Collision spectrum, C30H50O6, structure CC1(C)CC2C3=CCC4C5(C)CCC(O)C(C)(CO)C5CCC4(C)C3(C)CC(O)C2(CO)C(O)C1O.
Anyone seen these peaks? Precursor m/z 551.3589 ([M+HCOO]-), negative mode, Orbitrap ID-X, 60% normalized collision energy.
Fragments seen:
strong (>30%): 44.9976 101.0601 [C5H9O2-] 455.3156 [C29H43O4-] 505.3531 [C30H49O6-]
medium (5-30%): 385.2726 [C25H37O3-] 401.2703 [C25H37O4-] 427.3217 [C28H43O3-] 439.3207 [C29H43O3-]
